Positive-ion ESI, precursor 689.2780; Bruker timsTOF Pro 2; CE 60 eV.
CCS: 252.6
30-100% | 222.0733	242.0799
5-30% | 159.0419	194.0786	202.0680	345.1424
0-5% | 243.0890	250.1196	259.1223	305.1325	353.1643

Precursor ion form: [2M+H]+. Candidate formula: C16H19F3N2O3. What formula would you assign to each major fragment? 345.1424 C16H20F3N2O3+; 159.0419 C8H6F3+. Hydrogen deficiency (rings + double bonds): 7. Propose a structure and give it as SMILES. C1C(=O)N(Cc2ccccc2C(F)(F)F)CC1NC(=O)C(C)(C)O. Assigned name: 2-hydroxy-2-methyl-N-(5-oxo-1-{[2-(trifluoromethyl)phenyl]methyl}pyrrolidin-3-yl)propanamide.
